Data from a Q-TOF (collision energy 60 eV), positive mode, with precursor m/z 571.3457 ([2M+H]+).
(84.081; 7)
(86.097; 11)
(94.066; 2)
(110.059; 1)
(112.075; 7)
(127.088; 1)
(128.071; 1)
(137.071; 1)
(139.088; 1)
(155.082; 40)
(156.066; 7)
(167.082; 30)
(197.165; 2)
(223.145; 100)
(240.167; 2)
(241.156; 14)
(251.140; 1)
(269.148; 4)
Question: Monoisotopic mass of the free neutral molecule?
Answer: 285.1689
Question: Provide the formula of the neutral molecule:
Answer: C13H23N3O4
Question: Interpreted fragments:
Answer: 241.156 C12H21N2O3+; 223.145 C12H19N2O2+; 167.082 C8H11N2O2+; 156.066 C7H10NO3+; 155.082 C7H11N2O2+; 112.075 C6H10NO+; 86.097 C5H12N+; 84.081 C5H10N+
Question: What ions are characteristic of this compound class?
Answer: 86.097 = leucine/isoleucine immonium; 84.081 = tetrahydropyridinium (piperidine type)
Question: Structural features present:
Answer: carboxylic acid; amide; urea; piperidine
Question: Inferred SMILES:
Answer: CC(C)CC(NC(=O)C1CCCN(C(N)=O)C1)C(=O)O
